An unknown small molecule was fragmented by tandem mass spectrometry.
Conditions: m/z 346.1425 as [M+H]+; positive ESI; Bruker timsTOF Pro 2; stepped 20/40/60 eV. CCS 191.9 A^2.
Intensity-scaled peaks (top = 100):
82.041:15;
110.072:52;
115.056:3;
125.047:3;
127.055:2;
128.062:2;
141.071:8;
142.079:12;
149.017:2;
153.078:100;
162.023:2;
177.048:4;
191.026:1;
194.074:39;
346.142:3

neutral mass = 345.1356
precursor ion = C17H21ClN5O+
formula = C17H20ClN5O
rdbe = 10
groups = urea; benzene ring; aryl chloride
smiles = CCn1ncnc1CNC(=O)N1CC=C(c2cccc(Cl)c2)CC1
